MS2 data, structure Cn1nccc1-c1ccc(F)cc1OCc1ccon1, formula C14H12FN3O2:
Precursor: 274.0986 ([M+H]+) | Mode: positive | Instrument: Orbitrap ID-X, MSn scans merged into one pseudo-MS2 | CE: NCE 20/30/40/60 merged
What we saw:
Masse 83.029 Int. 0.04 [C5H4F+]
Masse 89.039 Int. 0.02
Masse 100.039 Int. 0.02 [C4H6NO2+]
Masse 109.045 Int. 0.30 [C7H6F+]
Masse 113.040 Int. 0.02 [C6H6FO+]
Masse 116.049 Int. 0.03
Masse 133.045 Int. 0.03
Masse 135.048 Int. 0.04
Masse 137.040 Int. 0.09
Masse 164.051 Int. 0.33 [C9H7FNO+]
Masse 175.067 Int. 0.03 [C10H8FN2+]
Masse 191.061 Int. 1.00 [C10H8FN2O+]
Masse 192.069 Int. 0.32 [C10H9FN2O+]
Masse 205.077 Int. 0.21 [C11H10FN2O+]
Masse 274.099 Int. 0.75 [C14H13FN3O2+]
